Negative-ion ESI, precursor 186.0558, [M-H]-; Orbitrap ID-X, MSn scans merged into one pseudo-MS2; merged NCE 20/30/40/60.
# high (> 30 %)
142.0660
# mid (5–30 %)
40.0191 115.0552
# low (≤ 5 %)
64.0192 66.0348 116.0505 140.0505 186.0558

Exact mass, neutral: 187.0633. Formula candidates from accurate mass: C11H9NO2 (-1.3 ppm), C6H10ClN5 (+3.2 ppm). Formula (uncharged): C11H9NO2. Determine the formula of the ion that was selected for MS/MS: C11H8NO2-. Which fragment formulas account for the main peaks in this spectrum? 142.0660 C10H8N-, 140.0505 C10H6N-. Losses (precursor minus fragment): CO2 (carbon dioxide) to 142.0660, CH2O2 (formic acid (or H2O + CO)) to 140.0505. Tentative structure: O=C(O)c1ccc(-c2ccccc2)[nH]1.
